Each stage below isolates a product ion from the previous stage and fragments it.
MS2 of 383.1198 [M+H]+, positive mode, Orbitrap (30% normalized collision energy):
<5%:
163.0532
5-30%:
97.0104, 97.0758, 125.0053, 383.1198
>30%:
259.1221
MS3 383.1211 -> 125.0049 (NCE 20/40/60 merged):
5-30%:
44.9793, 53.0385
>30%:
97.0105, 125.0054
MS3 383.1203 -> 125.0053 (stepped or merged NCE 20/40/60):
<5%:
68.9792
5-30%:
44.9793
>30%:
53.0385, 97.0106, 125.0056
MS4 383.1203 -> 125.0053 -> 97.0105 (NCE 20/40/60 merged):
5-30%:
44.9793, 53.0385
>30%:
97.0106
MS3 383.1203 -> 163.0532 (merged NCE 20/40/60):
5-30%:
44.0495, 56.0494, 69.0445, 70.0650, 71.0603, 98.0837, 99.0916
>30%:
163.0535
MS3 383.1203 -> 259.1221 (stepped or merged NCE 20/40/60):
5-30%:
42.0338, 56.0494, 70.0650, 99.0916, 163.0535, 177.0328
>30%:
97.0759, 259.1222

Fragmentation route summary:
C16H23N4O3S2+ -(C10H18N4O2S)-> C6H5OS+ -(CO)-> C5H5S+
C16H23N4O3S2+ -(C11H12N2OS)-> C5H11N2O2S+
C16H23N4O3S2+ -(C6H4OS)-> C10H19N4O2S+
FORMULA	C16H22N4O3S2
SMILES	c1(CC(=O)N2CCCN(S(=O)(=O)c3cn(C)c(C)n3)CC2)cccs1
